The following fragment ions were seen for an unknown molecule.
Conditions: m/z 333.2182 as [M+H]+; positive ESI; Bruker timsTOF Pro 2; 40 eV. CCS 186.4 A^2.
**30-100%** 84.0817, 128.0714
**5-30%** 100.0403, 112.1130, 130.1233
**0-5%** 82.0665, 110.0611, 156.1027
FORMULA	C19H28N2O3
SMILES	CCOC1CCN(C(=O)NC2CCCC2Oc2ccccc2)CC1
